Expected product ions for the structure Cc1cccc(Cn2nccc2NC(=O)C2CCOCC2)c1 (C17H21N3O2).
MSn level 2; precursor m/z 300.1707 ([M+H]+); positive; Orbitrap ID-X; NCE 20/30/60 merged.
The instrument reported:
105.0695:100[C8H9+] 188.1180:38[C11H14N3+] 300.1704:14[C17H22N3O2+] 79.0538:12[C6H7+] 103.0538:7[C8H7+] 95.0487:5[C6H7O+] 96.0552:4[C4H6N3+] 85.0645:2[C5H9O+] 194.0923:2[C9H12N3O2+]
